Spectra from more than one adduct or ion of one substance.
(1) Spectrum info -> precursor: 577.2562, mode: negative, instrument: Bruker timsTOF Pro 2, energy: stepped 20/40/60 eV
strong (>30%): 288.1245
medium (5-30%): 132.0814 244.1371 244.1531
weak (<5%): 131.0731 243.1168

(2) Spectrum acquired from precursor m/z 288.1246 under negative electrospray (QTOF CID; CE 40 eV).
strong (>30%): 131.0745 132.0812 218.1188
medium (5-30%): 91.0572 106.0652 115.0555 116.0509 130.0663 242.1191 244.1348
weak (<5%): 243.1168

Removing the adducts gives 289.1317 from 577.2562 as [2M-H]-, 289.1319 from 288.1246 as [M-H]-.
Q: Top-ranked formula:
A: C16H19NO4
Q: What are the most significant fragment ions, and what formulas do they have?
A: from the [2M-H]- precursor, 288.1245 C16H18NO4-, 132.0814 C9H10N-
Q: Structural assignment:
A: C1(C(=O)O)CC1c1ccc(NC(=O)C2CCCOC2)cc1
